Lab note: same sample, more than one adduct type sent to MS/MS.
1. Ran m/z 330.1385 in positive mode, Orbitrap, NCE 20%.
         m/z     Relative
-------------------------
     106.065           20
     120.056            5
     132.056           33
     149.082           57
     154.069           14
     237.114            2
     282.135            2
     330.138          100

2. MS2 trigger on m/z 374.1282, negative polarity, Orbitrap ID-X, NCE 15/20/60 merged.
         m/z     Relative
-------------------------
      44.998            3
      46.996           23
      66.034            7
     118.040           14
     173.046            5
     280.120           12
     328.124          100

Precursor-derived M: 329.1312 from 330.1385 as [M+H]+; 329.1300 from 374.1282 as [M+HCOO]-.
FORMULA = C16H19N5OS
FRAGMENTS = from the [M+HCOO]- precursor, 280.120 C15H14N5O-; 173.046 C8H5N4O-; 118.040 C6H4N3-; 66.034 C4H4N-; 46.996 CH3S-
SMILES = CSCCC(C(=O)NCc1nnc2ccccn12)n1cccc1
NAME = 4-(methylsulfanyl)-2-(1H-pyrrol-1-yl)-N-([1,2,4]triazolo[4,3-a]pyridin-3-ylmethyl)butanamide
